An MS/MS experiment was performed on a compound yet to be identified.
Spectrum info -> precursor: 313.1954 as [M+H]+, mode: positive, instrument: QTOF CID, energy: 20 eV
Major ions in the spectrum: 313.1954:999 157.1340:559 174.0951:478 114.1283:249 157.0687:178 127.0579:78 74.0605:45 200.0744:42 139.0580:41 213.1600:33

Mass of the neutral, [M+H]+ basis: 313.1954 - 1.0073 = 312.1881 Da
Tolerance 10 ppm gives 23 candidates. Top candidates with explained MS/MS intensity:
C13H29FN2O3S -0.5 ppm, 78%
C16H28N2O2S +3.1 ppm, 100%
C9H25FN8OS +8.1 ppm, 93%
Fragments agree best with C16H28N2O2S, which has 4 rings plus double bonds and a +3.1 ppm error.
Fragment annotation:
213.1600 C11H21N2O2+, loss of C5H8S
200.0744 C9H14NO2S+, loss of C7H15N
174.0951 C8H16NOS+, loss of C8H13NO
157.1340 C8H17N2O+, loss of C8H12OS
157.0687 C8H13OS+, loss of C8H16N2O
139.0580 C8H11S+, loss of C8H18N2O2
127.0579 C7H11S+, loss of C9H18N2O2
114.1283 C7H16N+, loss of C9H13NO2S
74.0605 C3H8NO+, loss of C13H21NOS
Fragments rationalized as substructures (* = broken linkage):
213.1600 *OCCC(*)NC(=O)NCC1(CCC)CC1
200.0744 *C(=O)NC1CCOC2(CCSC2)C1
174.0951 *NC1CCOC2(CCSC2)C1
157.1340 *NC(=O)NCC1(CCC)CC1
We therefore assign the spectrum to C1(NC(=O)NCC2(CCC)CC2)CCOC2(CCSC2)C1, a compound of formula C16H28N2O2S.
